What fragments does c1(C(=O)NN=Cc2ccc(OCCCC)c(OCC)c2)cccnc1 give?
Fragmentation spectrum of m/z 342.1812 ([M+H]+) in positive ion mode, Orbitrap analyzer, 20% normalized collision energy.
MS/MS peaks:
106.0283 4
123.0548 6
148.0500 3
164.0701 3
220.1330 9
286.1183 14
342.1805 100
